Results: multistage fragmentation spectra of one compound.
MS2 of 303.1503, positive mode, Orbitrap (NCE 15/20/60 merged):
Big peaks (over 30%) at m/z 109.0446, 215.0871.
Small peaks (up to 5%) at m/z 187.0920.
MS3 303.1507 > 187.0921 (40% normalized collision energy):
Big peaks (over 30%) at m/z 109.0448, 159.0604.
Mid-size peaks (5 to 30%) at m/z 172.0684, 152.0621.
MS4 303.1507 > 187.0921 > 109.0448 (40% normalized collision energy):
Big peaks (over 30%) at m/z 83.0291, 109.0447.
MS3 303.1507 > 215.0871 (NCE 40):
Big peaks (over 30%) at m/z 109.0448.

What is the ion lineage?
C17H20FN2O2+ -(C4H8N2O2)-> C13H12F+ -(C6H6)-> C7H6F+
C17H20FN2O2+ -(C3H8N2O)-> C14H12FO+
{"adduct": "[M+H]+", "formula": "C17H19FN2O2", "smiles": "CC(NCc1ccc(OCc2ccccc2F)cc1)C(N)=O", "name": "Priralfinamide"}
